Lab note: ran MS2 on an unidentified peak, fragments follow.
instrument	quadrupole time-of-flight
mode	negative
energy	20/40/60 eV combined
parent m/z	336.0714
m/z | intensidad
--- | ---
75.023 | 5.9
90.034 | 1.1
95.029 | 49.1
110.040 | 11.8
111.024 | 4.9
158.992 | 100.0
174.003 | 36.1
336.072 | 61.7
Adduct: [M-H]-
Neutral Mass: 337.0784
Precursor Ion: C16H15FNO4S-
Fragments: 174.003 C6H5FNO2S-; 158.992 C6H4FO2S-; 95.029 C6H4F-; 75.023 C6H3-
Formula: C16H16FNO4S
Rdbe: 9
Groups: carboxylic acid, sulfonamide, benzene ring, aryl fluoride
Smiles: O=C(O)C(CCc1ccccc1)NS(=O)(=O)c1cccc(F)c1
